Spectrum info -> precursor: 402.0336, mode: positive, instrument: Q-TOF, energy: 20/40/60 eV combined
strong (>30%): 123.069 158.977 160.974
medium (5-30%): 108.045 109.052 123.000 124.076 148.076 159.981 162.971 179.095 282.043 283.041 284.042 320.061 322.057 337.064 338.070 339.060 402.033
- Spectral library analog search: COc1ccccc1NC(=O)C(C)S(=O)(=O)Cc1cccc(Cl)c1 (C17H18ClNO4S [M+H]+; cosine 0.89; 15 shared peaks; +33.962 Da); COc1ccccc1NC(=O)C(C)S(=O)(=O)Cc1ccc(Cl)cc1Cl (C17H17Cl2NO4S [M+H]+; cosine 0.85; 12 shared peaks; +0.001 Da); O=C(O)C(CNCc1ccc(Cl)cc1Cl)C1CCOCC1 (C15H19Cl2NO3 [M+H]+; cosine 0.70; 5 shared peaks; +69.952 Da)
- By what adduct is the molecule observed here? [M+H]+
- Molecular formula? C17H17Cl2NO4S
- What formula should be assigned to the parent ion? C17H18Cl2NO4S+
- Formula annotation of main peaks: 179.095 C10H13NO2+, 158.977 C7H5Cl2+, 123.069 C7H9NO+
- 2D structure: COc1ccccc1NC(=O)C(C)S(=O)(=O)Cc1ccc(Cl)c(Cl)c1
